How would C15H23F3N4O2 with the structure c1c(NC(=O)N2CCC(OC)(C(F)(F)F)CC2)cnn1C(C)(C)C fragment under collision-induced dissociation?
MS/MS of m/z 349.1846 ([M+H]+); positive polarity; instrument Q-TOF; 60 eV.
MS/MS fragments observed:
77.020 4
82.040 12
83.029 5
85.045 3
103.036 15
110.036 100
112.056 5
115.036 2
132.063 42
152.069 21
CCS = 187.2
